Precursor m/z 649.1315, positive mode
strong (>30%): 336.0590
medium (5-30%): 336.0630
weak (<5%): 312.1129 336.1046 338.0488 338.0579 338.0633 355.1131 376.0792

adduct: [2M+Na]+
formula: C13H13F2N3O2S
precursor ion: C26H26F4N6NaO4S2+
instrument: Bruker timsTOF Pro 2
collision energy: 20 eV
ccs: 244.1
